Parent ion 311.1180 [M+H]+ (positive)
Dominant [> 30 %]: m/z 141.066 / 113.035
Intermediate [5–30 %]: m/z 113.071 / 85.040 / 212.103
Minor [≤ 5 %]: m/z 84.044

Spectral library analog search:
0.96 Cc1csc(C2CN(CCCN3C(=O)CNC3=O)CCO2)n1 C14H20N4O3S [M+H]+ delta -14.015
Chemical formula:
C13H18N4O3S
Fragment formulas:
141.066 C6H9N2O2+, 113.071 C5H9N2O+, 113.035 C4H5N2O2+
Elucidated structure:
O=C1CNC(=O)N1CCCN1CCOC(c2nccs2)C1
Instrument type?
Bruker timsTOF Pro 2
Energy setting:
40 eV
Collision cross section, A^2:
170.1
